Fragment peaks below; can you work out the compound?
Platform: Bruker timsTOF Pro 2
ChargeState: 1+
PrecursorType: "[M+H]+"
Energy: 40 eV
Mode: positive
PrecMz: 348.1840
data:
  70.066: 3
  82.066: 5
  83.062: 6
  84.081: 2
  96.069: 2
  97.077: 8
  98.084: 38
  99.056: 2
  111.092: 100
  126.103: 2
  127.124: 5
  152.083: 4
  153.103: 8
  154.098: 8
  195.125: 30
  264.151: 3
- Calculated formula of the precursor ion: C17H23FN5O2+
- Ion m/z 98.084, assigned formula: C5H10N2+
- Provide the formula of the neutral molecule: C17H22FN5O2
- What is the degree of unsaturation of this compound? 9
- Groups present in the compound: amide, tertiary amine, benzene ring, piperazine, aryl fluoride
- Structure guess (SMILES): Cc1noc(CN2CCN(CCC(=O)Nc3cccc(F)c3)CC2)n1
